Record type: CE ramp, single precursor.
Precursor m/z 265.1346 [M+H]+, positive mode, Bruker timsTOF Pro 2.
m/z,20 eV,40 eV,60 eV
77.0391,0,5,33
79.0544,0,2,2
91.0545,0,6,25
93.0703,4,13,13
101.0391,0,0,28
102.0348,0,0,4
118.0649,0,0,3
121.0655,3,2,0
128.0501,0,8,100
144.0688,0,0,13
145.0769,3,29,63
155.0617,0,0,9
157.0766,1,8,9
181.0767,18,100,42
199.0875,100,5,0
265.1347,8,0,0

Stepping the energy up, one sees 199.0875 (C12H11N2O+) lose its lead to 128.0501 (C9H6N+).
Assigned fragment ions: 199.0875 C12H11N2O+; 181.0767 C12H9N2+; 145.0769 C9H9N2+; 144.0688 C9H8N2+; 128.0501 C9H6N+; 101.0391 C8H5+; 93.0703 C7H9+; 91.0545 C7H7+. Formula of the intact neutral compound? C17H16N2O. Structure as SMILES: O=C(Nc1cccc2cccnc12)C1CC2C=CC1C2.
